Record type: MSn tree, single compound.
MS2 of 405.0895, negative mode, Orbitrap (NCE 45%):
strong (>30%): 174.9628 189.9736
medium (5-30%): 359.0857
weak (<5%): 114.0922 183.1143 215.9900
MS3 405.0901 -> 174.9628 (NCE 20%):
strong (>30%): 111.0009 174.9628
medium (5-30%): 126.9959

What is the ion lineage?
C16H22ClN2O6S- -(C10H18N2O4)-> C6H4ClO2S-
{"adduct": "[M+HCOO]-", "formula": "C15H21ClN2O4S", "smiles": "CC(NS(=O)(=O)c1ccc(Cl)cc1)C(=O)NCC1(O)CCCC1"}
